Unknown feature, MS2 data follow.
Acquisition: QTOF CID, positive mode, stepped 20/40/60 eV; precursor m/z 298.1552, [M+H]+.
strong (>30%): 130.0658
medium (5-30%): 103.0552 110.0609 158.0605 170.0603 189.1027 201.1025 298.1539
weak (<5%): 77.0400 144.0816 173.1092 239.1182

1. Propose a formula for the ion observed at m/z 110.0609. C6H8NO+
2. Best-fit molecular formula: C17H19N3O2
3. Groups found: amide; benzene ring; indole
4. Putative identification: N-[(3,5-dimethyl-1,2-oxazol-4-yl)methyl]-2-(1H-indol-3-yl)-N-methylacetamide
5. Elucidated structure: c1(CC(=O)N(C)Cc2c(C)noc2C)c[nH]c2ccccc12
